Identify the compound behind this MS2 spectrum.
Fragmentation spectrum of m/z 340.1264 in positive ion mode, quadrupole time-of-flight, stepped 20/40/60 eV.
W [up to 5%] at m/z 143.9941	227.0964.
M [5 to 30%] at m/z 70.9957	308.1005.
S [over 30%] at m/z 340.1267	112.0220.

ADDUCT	[M+H]+
FORMULA	C14H21N5OS2
SMILES	COCCc1nsc(N2CCN(Cc3csc(C)n3)CC2)n1
